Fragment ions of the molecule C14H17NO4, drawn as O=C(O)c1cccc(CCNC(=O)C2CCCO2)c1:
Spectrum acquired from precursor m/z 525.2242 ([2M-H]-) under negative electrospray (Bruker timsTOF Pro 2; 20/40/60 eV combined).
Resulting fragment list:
# w <5%
91.0554 [C7H7-]; 114.0552 [C5H8NO2-]; 190.0869 [C11H12NO2-]; 200.1077 [C13H14NO-]
# m 5-30%
176.0707 [C10H10NO2-]; 218.1185 [C13H16NO2-]
# s >30%
262.1085 [C14H16NO4-]
